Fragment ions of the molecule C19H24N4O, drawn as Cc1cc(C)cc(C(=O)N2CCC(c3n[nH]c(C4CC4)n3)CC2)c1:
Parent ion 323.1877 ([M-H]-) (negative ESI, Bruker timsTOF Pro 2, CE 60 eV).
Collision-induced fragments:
132.057   8 C7H6N3-, 134.072   17 C7H8N3-,
145.063   2 C8H7N3-, 146.072   8 C8H8N3-,
147.080   100 C10H11O-, 160.087   16 C9H10N3-,
161.095   3 C11H13O-, 162.103   52 C9H12N3-,
172.076   2 C11H10NO-, 172.088   7 C10H10N3-,
174.103   21 C10H12N3-
CCS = 194.6
